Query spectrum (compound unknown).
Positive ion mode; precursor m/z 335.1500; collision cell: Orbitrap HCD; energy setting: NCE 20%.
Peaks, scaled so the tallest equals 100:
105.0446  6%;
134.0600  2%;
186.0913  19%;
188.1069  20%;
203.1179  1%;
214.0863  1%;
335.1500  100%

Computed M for [M+H]+: 335.1500 - 1.0073 = 334.1427
Of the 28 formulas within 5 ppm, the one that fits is C19H18N4O2 (-0.8 ppm, RDBE 13).
Proposed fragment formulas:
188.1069 C12H14NO+, loss of C7H5N3O
186.0913 C12H12NO+, loss of C7H7N3O
105.0446 C6H5N2+, loss of C13H14N2O2
Fragment-to-structure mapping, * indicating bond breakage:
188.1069 *C(C(C)C)N1Cc2ccccc2C1=O
186.0913 *C(C(C)C)N1Cc2ccccc2C1=O
All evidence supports C19H18N4O2 with the connectivity CC(C)C(c1nc(-c2cccnc2)no1)N1Cc2ccccc2C1=O.
